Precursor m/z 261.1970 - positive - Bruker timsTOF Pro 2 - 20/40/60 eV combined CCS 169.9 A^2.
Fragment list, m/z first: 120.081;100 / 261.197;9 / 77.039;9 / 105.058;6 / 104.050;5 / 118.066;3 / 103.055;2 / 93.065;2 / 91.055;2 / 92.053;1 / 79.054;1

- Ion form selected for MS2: [M+H]+
- Neutral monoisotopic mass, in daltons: 260.1889
- Write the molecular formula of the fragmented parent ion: C16H25N2O+
- Can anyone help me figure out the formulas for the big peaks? 120.081 C8H10N+, 118.066 C8H8N+, 105.058 C7H7N+, 104.050 C7H6N+, 77.039 C6H5+
- Note: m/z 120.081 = C8H10N+
- If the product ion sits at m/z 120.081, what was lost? C8H15NO
- Telltale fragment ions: 77.039 = phenyl
- Formula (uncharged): C16H24N2O
- Number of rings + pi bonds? 6
- Annotated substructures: amide; aniline nitrogen; benzene ring
- Molecular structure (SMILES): CN(CC(=O)NC1CCCCCC1)c1ccccc1
